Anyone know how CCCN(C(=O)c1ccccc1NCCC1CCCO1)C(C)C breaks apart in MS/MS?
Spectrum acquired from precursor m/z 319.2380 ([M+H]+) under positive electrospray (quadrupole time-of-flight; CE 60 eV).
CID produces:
      m/e Rel. Int. Annotation
   71.049        99    C4H7O+
   77.039        27     C6H5+
   79.054        17     C6H7+
   85.065         3    C5H9O+
   91.055        20     C7H7+
  103.055         5     C8H7+
  104.051         2    C7H6N+
  105.034         5    C7H5O+
  106.065        33    C7H8N+
  116.050        26    C8H6N+
  130.066       100    C9H8N+
  132.045        12   C8H6NO+
  134.060        30   C8H8NO+
  146.060         3   C9H8NO+
